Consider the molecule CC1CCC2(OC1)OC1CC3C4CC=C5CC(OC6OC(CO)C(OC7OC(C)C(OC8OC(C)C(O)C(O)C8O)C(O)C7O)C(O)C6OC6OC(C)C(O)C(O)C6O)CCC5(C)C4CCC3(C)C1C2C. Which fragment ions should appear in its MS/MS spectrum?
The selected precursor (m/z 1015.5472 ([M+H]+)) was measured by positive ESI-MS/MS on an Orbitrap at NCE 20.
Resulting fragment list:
239.093  100; 415.324  100 (C27H43O3+); 129.055  94 (C6H9O3+); 397.312  93 (C27H41O2+); 293.125  90 (C12H21O8+); 85.029  89 (C4H5O2+); 253.197  65 (C19H25+); 111.044  64 (C6H7O2+); 147.066  55 (C6H11O4+); 257.103  50 (C12H17O6+); 271.208  48 (C19H27O+); 275.115  37 (C12H19O7+)
